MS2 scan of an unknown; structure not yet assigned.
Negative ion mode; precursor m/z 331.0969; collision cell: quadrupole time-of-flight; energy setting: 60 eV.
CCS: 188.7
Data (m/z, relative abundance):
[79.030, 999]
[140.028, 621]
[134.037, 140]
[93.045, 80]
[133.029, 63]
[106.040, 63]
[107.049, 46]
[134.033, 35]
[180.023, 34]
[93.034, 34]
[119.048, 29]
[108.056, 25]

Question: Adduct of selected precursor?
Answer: [M-H]-
Question: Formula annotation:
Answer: C16H17ClN4O2
Question: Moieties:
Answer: amide; benzene ring; aryl chloride
Question: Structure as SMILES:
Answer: CCN(CC(=O)Nc1cc(Cl)ccc1C)C(=O)c1cnccn1
